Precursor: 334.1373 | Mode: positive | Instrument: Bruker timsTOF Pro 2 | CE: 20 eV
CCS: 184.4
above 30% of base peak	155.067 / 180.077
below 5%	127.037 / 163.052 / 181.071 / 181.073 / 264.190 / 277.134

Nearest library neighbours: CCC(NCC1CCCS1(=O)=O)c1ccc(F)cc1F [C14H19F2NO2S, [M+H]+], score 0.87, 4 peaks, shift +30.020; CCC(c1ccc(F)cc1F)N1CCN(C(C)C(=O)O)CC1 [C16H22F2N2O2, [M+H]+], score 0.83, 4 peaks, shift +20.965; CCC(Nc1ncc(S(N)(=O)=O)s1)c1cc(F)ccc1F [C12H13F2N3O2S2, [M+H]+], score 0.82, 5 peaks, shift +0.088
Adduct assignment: [M+H]+
Mass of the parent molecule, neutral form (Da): 333.1289
Anyone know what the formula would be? C17H17F2N3O2
What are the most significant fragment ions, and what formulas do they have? 180.077 C8H10N3O2+, 155.067 C9H9F2+
Record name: 2-cyclopropyl-N-[2-(3,4-difluorophenyl)propan-2-yl]-6-oxo-1,6-dihydropyrimidine-4-carboxamide
Propose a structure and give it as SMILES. CC(C)(NC(=O)c1cc(=O)[nH]c(C2CC2)n1)c1ccc(F)c(F)c1
